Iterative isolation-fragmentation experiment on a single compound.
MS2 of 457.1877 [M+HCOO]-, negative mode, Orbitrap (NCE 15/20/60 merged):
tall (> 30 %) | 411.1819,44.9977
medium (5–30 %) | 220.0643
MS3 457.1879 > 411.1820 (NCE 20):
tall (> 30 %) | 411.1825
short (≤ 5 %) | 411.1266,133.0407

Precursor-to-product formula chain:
C26H25N4O4- -(CH2O2)-> C25H23N4O2-
{"formula": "C25H24N4O2", "smiles": "CC(C)Cn1c(=O)c(-c2ccc(C(=O)NCc3ccncc3)cc2)nc2ccccc21", "name": "4-[4-(2-METHYLPROPYL)-3-OXO-3,4-DIHYDROQUINOXALIN-2-YL]-N-[(PYRIDIN-4-YL)METHYL]BENZAMIDE"}
